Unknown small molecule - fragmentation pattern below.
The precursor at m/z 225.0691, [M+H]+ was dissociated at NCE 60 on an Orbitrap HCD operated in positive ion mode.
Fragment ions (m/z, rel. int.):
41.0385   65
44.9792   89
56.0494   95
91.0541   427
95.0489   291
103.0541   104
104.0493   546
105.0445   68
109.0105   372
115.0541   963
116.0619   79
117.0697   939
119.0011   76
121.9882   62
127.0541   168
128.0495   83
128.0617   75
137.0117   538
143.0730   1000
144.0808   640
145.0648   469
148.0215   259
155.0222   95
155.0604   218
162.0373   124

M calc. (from [M+H]+): 225.0691 - 1.0073 = 224.0618 Da
Within 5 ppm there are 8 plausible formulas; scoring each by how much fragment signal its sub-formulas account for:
C10H12N2O2S -0.6 ppm, 87%
C8H6F2N6 -1.7 ppm, 37%
C18H8 -3.5 ppm, 36%
Unlike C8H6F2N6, C10H12N2O2S can explain m/z 143.0730, namely as C10H9N+.
On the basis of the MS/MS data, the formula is C10H12N2O2S (-0.6 ppm; 6 rings and double bonds).
Fragment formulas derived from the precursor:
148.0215 C8H6NS+, loss of C2H7NO2
144.0808 C10H10N+, loss of H3NO2S
143.0730 C10H9N+, loss of H4NO2S
127.0541 C10H7+, loss of H6N2O2S
117.0697 C9H9+, loss of CH4N2O2S
115.0541 C9H7+, loss of CH6N2O2S
104.0493 C7H6N+, loss of C3H7NO2S
Everything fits C12CCCN1c1ccccc1S(=O)(=O)N2, a C10H12N2O2S molecule.
